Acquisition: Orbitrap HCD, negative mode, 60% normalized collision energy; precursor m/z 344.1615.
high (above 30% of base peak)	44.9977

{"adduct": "[M+HCOO]-", "formula": "C17H21N3O2", "rdbe": "9", "smiles": "CC1(NC(=O)Cc2cnn(-c3ccccc3)c2)CCOCC1"}
